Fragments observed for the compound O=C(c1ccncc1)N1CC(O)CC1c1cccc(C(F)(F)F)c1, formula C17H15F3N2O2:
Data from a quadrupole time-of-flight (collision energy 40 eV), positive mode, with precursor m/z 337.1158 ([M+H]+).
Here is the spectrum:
Product m/z	RA	annotation
78.034	9	C5H4N+
79.042	32	C5H5N+
80.050	74	C5H6N+
94.065	8
96.045	13	C5H6NO+
106.029	42	C6H4NO+
108.045	13	C6H6NO+
109.076	8	C6H9N2+
119.061	20	C7H7N2+
135.056	7
137.072	19
147.056	61
165.067	100	C8H9N2O2+
211.081	27
212.072	15
230.080	14	C11H11F3NO+
265.096	8	C16H13N2O2+
293.090	7	C15H12F3N2O+
317.110	14	C17H15F2N2O2+
337.116	43	C17H16F3N2O2+
Collision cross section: 171.3
